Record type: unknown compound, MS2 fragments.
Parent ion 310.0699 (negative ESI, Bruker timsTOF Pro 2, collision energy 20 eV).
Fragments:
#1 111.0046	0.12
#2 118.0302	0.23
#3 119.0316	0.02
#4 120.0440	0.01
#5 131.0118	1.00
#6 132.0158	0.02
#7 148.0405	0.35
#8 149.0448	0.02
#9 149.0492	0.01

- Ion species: [M-H]-
- What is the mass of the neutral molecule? 311.0769
- Which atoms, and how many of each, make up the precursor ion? C15H11F3NO3-
- Write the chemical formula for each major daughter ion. 148.0405 C8H6NO2-, 131.0118 C6H2F3-, 118.0302 C7H4NO-
- Annotation, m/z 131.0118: C6H2F3-
- Precursor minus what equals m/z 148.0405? C7H5F3O
- Which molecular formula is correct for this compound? C15H12F3NO3
- RDBE: 9
- What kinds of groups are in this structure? amide; alcohol; methoxy; benzene ring; aryl fluoride
- Top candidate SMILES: COc1ccc(NC(=O)c2c(F)ccc(F)c2F)cc1CO
